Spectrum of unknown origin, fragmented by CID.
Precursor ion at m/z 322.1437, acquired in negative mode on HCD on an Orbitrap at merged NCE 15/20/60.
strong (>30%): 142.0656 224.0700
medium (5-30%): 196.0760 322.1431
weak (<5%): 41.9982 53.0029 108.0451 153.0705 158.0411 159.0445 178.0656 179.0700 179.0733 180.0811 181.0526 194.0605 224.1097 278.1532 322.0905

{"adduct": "[M-H]-", "precursor_ion": "C20H20NO3-", "fragments": "224.0700 C14H10NO2-, 196.0760 C13H10NO-, 179.0700 C10H11O3-, 142.0656 C10H8N-, 41.9982 CNO-", "diagnostic_ions": "41.9982 = cyanate", "formula": "C20H21NO3", "rdbe": "11", "smiles": "O=C1CC(C(=O)Nc2cccc3ccccc23)C2(CCCCC2)O1"}
